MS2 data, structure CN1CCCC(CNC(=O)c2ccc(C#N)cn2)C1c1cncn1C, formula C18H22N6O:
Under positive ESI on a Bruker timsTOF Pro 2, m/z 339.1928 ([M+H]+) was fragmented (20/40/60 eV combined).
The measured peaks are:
83.061 ... 371 C4H7N2+; 94.066 ... 88 C6H8N+; 95.061 ... 199 C5H7N2+; 95.073 ... 40 C6H9N+; 103.030 ... 107 C6H3N2+; 108.081 ... 32 C7H10N+; 109.078 ... 38 C6H9N2+; 110.097 ... 999 C7H12N+; 120.081 ... 38 C8H10N+; 123.092 ... 35 C7H11N2+; 133.077 ... 39 C8H9N2+; 135.093 ... 78 C8H11N2+; 147.092 ... 41 C9H11N2+; 149.108 ... 55 C9H13N2+; 161.108 ... 132 C10H13N2+; 192.150 ... 138 C11H18N3+; 204.114 ... 100 C11H14N3O+; 257.140 ... 94 C14H17N4O+; 308.151 ... 407 C17H18N5O+; 339.193 ... 777 C18H23N6O+
